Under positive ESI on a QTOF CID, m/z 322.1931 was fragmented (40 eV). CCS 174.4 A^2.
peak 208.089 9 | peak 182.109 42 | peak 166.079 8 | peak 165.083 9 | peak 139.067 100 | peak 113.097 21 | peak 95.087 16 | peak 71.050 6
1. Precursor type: [M+H]+
2. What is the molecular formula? C17H24FN3O2
3. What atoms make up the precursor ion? C17H25FN3O2+
4. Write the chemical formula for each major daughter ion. 208.089 C10H11FN3O+; 182.109 C9H13FN3+; 166.079 C8H9FN3+; 165.083 C9H10FN2+; 139.067 C7H8FN2+; 113.097 C7H13O+; 95.087 C7H11+; 71.050 C4H7O+
5. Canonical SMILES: CCC1OCCCC1C(=O)N1CCN(c2ncccc2F)CC1
6. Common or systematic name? 1-(2-ethyloxane-3-carbonyl)-4-(3-fluoropyridin-2-yl)piperazine
